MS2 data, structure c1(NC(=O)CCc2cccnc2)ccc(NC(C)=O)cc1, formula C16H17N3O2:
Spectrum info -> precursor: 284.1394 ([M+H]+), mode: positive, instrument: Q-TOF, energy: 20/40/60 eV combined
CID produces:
peak(78.0338, 5) C5H4N+
peak(92.0499, 15) C6H6N+
peak(93.0577, 18) C6H7N+
peak(106.0657, 38) C7H8N+
peak(107.0609, 5) C6H7N2+
peak(108.0686, 10) C6H8N2+
peak(109.0764, 14) C6H9N2+
peak(134.0606, 36) C8H8NO+
peak(151.0869, 4) C8H11N2O+
peak(242.1295, 41) C14H16N3O+
peak(266.1293, 14) C16H16N3O+
peak(284.1401, 100) C16H18N3O2+
Ion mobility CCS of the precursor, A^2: 159.4
